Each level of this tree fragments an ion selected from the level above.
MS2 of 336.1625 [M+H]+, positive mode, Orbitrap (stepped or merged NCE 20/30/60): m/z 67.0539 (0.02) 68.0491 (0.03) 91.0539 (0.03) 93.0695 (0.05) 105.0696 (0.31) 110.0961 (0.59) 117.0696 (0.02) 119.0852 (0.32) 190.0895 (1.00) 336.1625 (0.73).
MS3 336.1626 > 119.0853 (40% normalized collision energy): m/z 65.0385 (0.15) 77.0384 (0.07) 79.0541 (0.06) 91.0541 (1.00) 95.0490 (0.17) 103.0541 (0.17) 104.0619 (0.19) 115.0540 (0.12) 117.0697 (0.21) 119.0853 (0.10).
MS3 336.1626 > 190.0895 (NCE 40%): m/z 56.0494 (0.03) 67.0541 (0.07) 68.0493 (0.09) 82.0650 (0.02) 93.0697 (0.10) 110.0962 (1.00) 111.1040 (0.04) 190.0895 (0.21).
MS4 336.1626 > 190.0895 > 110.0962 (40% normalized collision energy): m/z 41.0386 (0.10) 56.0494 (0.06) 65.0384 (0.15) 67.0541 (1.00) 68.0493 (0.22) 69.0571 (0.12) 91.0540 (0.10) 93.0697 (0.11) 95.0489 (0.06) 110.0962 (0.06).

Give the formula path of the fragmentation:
C18H26NO3S+ -(C9H15NO3S)-> C9H11+
C18H26NO3S+ -(C10H10O)-> C8H16NO2S+ -(CH4O2S)-> C7H12N+
FORMULA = C18H25NO3S
SMILES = C(CC(=O)N1C2CCC1CC(S(C)(=O)=O)C2)c1ccccc1C
